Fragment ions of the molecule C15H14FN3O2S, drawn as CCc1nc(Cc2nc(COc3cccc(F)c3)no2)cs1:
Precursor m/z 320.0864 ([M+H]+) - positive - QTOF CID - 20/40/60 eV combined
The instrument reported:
126.0382 = 1.00; 150.0362 = 0.69; 167.0626 = 0.68; 154.0333 = 0.47; 95.0300 = 0.47; 320.0876 = 0.24; 125.0405 = 0.16; 97.0457 = 0.12
